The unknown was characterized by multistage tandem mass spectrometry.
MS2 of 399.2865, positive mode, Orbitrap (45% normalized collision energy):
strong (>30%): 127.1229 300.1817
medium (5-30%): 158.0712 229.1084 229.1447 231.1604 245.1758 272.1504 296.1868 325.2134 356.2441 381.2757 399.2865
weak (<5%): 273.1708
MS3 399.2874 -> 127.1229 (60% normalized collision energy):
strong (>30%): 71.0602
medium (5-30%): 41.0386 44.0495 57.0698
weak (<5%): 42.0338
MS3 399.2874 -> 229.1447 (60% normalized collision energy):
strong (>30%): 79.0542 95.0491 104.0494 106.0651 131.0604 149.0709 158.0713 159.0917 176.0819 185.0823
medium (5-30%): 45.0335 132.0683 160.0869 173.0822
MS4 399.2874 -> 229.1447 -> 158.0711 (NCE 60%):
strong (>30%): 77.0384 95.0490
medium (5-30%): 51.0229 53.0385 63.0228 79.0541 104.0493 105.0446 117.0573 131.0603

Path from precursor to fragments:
C22H35N6O+ -(C15H20N4O)-> C7H15N2+
C22H35N6O+ -(C9H18N2O)-> C13H17N4+ -(C4H9N)-> C9H8N3+
The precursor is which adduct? [M+H]+
Anyone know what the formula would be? C22H34N6O
Putative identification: N,N-DIETHYL-5,7-DIMETHYL-2-[4-(2-METHYLPROPYL)PIPERAZINE-1-CARBONYL]PYRIDO[2,3-D]PYRIMIDIN-4-AMINE
Predicted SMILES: CCN(CC)c1nc(C(=O)N2CCN(CC(C)C)CC2)nc2nc(C)cc(C)c12
